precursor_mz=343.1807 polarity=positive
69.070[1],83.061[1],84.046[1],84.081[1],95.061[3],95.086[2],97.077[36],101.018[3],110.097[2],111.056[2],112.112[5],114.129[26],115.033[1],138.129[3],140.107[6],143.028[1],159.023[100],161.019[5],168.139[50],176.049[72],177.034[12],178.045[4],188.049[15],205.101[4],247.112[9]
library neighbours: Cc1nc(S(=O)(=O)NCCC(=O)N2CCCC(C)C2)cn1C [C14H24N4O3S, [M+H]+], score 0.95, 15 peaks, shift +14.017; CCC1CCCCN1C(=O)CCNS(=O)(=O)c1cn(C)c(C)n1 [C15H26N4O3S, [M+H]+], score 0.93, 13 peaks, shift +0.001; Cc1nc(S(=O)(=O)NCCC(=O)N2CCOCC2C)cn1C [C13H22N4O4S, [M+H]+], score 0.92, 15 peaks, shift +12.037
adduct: [M+H]+
neutral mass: 342.1726
candidate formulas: C23H22N2O (+0.6 ppm), C15H23F5N2O (+1.1 ppm), C15H26N4O3S (+2.5 ppm), C20H26N2OS (-9.2 ppm); 44 CHNOPSFCl formulas within 10 ppm
formula: C15H26N4O3S
precursor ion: C15H27N4O3S+
fragments: 168.139 C10H18NO+; 114.129 C7H16N+; 97.077 C5H9N2+
groups: amide, sulfonamide, imidazole, long alkyl chain
smiles: Cc1nc(S(=O)(=O)NCCC(=O)N2CCCCCCC2)cn1C
name: N-[3-(azocan-1-yl)-3-oxopropyl]-1,2-dimethyl-1H-imidazole-4-sulfonamide
instrument: Bruker timsTOF Pro 2
collision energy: 40 eV
ccs: 180.7
